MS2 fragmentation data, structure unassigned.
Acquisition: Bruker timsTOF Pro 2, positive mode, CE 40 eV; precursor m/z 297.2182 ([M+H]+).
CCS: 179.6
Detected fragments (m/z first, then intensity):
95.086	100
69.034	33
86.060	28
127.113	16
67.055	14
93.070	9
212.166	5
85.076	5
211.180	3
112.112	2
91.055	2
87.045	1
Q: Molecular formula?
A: C16H28N2O3
Q: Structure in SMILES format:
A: COC1(C)CC(NC(=O)CCCNC(=O)C2CC2)C1(C)C
